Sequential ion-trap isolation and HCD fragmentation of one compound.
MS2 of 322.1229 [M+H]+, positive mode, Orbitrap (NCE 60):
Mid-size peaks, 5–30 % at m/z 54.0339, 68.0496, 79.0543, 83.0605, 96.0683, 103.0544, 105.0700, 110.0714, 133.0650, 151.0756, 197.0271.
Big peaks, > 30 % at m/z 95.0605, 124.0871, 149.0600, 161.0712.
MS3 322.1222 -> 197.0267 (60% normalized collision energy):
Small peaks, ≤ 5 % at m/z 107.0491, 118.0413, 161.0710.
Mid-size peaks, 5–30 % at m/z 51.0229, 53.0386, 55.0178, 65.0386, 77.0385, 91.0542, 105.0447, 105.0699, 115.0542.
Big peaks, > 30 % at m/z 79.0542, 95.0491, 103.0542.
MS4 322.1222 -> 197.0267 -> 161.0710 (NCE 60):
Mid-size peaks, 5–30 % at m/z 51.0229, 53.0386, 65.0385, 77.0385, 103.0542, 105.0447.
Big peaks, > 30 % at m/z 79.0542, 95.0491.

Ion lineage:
C15H20N3O3S+ -(C6H11N3)-> C9H9O3S+
{"formula": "C15H19N3O3S", "smiles": "CC1Cc2cc(S(=O)(=O)N(C)Cc3cnn(C)c3)ccc2O1"}
